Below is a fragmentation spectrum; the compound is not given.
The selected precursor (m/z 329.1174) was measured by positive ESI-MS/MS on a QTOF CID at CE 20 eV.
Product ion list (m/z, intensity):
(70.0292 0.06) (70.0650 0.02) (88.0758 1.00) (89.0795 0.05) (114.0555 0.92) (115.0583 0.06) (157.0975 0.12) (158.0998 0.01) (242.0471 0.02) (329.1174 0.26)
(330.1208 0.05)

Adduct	[M+H]+
Formula	C14H20N2O5S
Smiles	CS(=O)(=O)c1ccc(OCCNC(=O)N2CCOCC2)cc1
